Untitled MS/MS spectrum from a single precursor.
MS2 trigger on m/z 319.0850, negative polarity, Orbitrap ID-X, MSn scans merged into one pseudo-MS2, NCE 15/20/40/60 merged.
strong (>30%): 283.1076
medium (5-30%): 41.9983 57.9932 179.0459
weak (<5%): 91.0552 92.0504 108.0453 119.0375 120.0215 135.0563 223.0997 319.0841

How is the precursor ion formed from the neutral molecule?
[M+Cl]-
Exact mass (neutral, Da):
284.1161
Peak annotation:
283.1076 C16H15N2O3-, 179.0459 C8H7N2O3-, 108.0453 C6H6NO-, 92.0504 C6H6N-, 57.9932 CNO2-, 41.9983 CNO-
Peak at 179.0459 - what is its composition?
C8H7N2O3-
Formula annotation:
C16H16N2O3
Classification:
Benzene and substituted derivatives / Benzoic acids and derivatives
Canonical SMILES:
O=C(NO)c1cccc(C(=O)NCCc2ccccc2)c1
